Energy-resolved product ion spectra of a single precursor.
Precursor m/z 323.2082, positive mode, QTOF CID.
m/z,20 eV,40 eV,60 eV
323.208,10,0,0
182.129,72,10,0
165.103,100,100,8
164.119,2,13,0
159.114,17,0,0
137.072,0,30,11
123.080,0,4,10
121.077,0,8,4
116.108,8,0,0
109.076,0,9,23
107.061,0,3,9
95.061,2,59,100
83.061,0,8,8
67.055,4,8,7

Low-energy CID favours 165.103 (C9H13N2O+), whereas high-energy CID favours 95.061 (C5H7N2+).
{"adduct": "[M+H]+", "formula": "C16H26N4O3", "smiles": "COCC(NC(=O)NC1CCCOC1c1cnn(C)c1)C1CC1", "name": "3-(1-cyclopropyl-2-methoxyethyl)-1-[(2R,3S)-2-(1-methyl-1H-pyrazol-4-yl)oxan-3-yl]urea"}
